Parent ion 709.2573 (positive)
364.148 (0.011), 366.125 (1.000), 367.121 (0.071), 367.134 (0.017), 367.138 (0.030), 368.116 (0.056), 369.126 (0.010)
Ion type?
[2M+Na]+
What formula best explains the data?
C18H21N3O2S
What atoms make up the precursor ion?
C36H42N6NaO4S2+
Instrument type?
Bruker timsTOF Pro 2
Which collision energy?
60 eV
CCS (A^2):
256.3
